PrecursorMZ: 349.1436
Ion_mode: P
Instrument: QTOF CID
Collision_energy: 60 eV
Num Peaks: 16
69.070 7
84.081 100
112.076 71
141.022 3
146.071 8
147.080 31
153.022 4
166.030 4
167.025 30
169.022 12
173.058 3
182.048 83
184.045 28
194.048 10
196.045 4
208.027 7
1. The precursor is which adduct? [M+H]+
2. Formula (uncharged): C17H21ClN4O2
3. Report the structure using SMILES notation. CCC(=O)N1CCCC(C(=O)Nc2nc3cccc(Cl)c3n2C)C1
